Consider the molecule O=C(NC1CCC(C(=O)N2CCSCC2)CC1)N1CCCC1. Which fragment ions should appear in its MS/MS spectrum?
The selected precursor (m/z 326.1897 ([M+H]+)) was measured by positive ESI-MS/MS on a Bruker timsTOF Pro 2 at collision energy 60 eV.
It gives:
72.082 (14), 76.022 (8), 77.039 (5), 79.055 (35), 81.070 (100), 98.061 (30), 104.053 (45), 130.032 (4)
CCS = 180.3
